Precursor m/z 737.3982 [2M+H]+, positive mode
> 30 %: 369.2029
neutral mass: 368.1961
formula: C19H24N6O2
fragments: 369.2029 C19H25N6O2+
instrument: Bruker timsTOF Pro 2
collision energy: 20 eV
ccs: 268.4
